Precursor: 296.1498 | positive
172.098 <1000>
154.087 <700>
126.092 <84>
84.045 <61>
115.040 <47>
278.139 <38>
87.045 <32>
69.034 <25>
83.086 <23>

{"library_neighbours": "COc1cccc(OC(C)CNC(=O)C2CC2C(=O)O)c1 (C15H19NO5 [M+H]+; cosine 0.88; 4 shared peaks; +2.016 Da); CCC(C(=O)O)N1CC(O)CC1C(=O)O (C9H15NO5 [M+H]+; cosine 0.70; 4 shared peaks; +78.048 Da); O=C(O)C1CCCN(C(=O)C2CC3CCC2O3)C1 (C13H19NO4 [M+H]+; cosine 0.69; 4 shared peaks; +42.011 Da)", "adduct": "[M+H]+", "neutral_mass": "295.1420", "candidate_formulas": "C8H21N7O3S (-0.5 ppm), C15H21NO5 (+1.9 ppm), C8H18F5N5O (-2.1 ppm); 18 CHNOPSFCl formulas within 10 ppm", "formula": "C15H21NO5", "smiles": "COc1ccccc1OC(C)CNC(=O)C(C)CC(=O)O", "name": "3-{[2-(2-methoxyphenoxy)propyl]carbamoyl}-3-methylpropanoic acid", "instrument": "Bruker timsTOF Pro 2", "collision_energy": "20/40/60 eV combined", "ccs": "166.5"}
